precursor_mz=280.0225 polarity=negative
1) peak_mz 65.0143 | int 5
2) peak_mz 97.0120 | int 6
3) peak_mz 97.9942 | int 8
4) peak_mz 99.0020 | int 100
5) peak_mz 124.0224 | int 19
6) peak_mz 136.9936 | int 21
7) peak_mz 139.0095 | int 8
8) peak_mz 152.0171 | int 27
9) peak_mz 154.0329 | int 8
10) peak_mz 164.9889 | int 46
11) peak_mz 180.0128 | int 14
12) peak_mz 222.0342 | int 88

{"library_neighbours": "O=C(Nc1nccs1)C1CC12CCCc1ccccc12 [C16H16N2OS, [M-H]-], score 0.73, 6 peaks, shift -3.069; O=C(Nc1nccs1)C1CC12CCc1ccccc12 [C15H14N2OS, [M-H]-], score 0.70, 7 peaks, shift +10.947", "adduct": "[M-H]-", "formula": "C11H11N3O2S2", "fragments": "164.9889 C7H3NO2S-; 152.0171 C7H6NOS-; 136.9936 C6H3NOS-; 124.0224 C6H6NS-; 99.0020 C3H3N2S-", "smiles": "CN(CC(=O)Nc1nccs1)C(=O)c1ccsc1", "instrument": "Bruker timsTOF Pro 2", "collision_energy": "40 eV", "ccs": "162.3"}
